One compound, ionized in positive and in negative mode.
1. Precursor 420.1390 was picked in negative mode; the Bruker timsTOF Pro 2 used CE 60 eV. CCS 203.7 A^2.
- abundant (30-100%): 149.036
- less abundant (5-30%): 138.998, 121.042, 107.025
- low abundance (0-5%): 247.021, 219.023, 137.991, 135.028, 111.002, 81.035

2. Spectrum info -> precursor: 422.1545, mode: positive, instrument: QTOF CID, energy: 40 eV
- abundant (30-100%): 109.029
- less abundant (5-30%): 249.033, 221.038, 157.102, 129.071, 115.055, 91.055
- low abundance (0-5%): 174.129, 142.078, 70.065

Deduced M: 421.1463 from 420.1390 as [M-H]-; 421.1472 from 422.1545 as [M+H]+.
Which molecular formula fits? C23H23N3O3S. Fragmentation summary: from the [M+H]+ precursor, 249.033 C11H9N2O3S+; 129.071 C10H9+; 115.055 C9H7+; 109.029 C6H5O2+; 91.055 C7H7+. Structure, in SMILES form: Cc1occc1C(=O)Nc1nc(CC(=O)N2CCCC2C=Cc2ccccc2)cs1.
